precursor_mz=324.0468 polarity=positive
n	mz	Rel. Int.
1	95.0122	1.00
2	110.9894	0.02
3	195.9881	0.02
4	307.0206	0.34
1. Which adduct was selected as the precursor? [M+H]+
2. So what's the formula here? C13H13N3O3S2
3. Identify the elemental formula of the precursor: C13H14N3O3S2+
4. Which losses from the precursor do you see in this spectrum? H3N (ammonia) to 307.0206
5. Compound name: N-[(3-carbamoyl-4,5-dimethylthiophen-2-yl)carbamothioyl]furan-2-carboxamide
6. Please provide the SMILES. Cc1sc(NC(=S)NC(=O)c2ccco2)c(C(N)=O)c1C
7. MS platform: Orbitrap ID-X
8. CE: 20% (normalized)
